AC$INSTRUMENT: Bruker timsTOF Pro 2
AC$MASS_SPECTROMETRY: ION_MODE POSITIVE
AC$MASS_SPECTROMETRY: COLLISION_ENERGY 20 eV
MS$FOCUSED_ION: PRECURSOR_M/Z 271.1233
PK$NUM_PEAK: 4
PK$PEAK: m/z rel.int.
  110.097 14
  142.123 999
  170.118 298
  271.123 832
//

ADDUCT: [M+H]+
CANDIDATE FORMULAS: C8H19FN4O3S (-0.6 ppm), C9H12F2N8 (+2.7 ppm), C11H18N4O2S (+3.6 ppm), C10H20ClFN2O3 (+5.1 ppm), C18H19Cl (-5.6 ppm); 25 CHNOPSFCl formulas within 10 ppm
FORMULA: C11H18N4O2S
FRAGMENTS: 170.118 C9H16NO2+; 142.123 C8H16NO+
SMILES: COCC1CCCN(CC(=O)Nc2nncs2)C1
